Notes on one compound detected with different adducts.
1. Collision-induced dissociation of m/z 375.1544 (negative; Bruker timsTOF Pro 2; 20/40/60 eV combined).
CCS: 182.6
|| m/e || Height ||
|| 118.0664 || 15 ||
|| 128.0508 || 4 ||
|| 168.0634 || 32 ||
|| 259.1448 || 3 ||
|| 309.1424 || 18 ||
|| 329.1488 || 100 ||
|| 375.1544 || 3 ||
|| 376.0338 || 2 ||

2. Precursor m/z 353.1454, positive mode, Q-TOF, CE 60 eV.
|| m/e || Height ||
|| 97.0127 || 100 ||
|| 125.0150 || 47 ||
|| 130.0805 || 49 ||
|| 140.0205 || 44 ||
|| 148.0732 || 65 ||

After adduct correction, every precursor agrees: 330.1562 from 375.1544 as [M+HCOO]-, 330.1562 from 353.1454 as [M+Na]+.
Q: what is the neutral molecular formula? C16H21F3N2O2
Assigned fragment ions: from the [M+HCOO]- precursor, 329.1488 C16H20F3N2O2-; 309.1424 C16H19F2N2O2-; 168.0634 C9H8F2N-; 128.0508 C9H6N-; 118.0664 C8H8N-
Write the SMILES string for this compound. O=C(NC1CCC(O)CC1)NC(Cc1ccccc1)C(F)(F)F
